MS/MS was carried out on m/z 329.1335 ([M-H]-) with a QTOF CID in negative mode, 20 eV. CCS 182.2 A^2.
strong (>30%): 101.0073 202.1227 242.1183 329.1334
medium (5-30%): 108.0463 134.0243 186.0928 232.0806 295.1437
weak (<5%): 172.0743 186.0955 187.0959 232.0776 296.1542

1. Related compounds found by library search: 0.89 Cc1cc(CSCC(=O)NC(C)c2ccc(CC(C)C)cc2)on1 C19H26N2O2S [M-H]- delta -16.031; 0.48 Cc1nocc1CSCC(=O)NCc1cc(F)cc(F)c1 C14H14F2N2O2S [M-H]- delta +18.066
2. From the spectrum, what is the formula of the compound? C18H22N2O2S
3. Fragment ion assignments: 232.0806 C13H14NOS-, 202.1227 C13H16NO-, 186.0928 C12H12NO-, 108.0463 C6H6NO-
4. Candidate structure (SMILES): Cc1ccc(C(NC(=O)CSCc2cc(C)no2)C2CC2)cc1
